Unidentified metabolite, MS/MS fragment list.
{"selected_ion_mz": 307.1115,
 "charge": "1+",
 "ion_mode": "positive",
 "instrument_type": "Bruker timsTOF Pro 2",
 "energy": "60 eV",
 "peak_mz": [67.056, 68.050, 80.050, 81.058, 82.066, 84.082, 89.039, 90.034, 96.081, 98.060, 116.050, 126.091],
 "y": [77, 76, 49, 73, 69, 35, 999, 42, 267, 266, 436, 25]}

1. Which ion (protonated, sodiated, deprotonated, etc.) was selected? [M+H]+
2. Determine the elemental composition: C15H18N2O3S
3. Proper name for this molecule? 2-methyl-4-{5-oxa-8-azaspiro[2.6]nonane-8-sulfonyl}benzonitrile
4. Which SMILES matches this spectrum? Cc1cc(S(=O)(=O)N2CCOCC3(CC3)C2)ccc1C#N
